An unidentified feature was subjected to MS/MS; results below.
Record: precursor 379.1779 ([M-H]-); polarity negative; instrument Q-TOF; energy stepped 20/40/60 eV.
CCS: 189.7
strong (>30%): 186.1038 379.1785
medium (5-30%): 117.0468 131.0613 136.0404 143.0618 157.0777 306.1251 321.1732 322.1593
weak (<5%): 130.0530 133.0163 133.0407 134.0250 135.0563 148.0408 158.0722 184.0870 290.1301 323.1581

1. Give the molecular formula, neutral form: C21H24N4O3
2. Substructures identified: amide; methoxy; tertiary amine; benzene ring; pyrrolidine; imidazole
3. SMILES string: COc1ccc(CN2CCCC2c2nc3ccccc3[nH]2)cc1OCC(N)=O
